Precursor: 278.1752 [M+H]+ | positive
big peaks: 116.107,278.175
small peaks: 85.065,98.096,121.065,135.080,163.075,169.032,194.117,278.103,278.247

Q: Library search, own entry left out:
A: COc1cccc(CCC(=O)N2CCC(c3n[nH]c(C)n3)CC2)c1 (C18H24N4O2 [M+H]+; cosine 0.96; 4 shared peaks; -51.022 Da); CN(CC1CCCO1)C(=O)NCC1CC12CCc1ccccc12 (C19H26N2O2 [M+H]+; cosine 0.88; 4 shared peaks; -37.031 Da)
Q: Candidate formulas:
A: C16H23NO3 (+0.5 ppm), C11H24ClN5O (+3.6 ppm), C10H24N5O2P (+4.2 ppm); 6 CHNOPSFCl formulas within 5 ppm
Q: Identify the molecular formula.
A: C16H23NO3
Q: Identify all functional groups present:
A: amide, methoxy, benzene ring
Q: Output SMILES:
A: COc1cccc(CCC(=O)N(C)CC2CCCO2)c1
Q: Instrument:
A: Orbitrap ID-X
Q: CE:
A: NCE 20%
